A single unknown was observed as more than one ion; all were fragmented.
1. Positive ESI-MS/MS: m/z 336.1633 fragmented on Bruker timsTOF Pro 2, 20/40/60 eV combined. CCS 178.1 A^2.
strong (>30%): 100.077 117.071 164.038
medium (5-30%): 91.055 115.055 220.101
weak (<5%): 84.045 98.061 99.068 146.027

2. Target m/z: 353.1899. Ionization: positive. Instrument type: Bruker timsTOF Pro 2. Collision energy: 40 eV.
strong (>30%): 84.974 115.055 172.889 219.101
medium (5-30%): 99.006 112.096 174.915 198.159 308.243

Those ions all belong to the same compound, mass 335.1560 from 336.1633 as [M+H]+, 335.1561 from 353.1899 as [M+NH4]+.
What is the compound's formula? C18H25NO3S
Product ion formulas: from the [M+NH4]+ precursor, 115.055 C9H7+; 84.974 C3HOS+
What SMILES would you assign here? CC(C)(C)S(=O)(=O)CC(=O)N(C1CC1)C1CCc2ccccc21
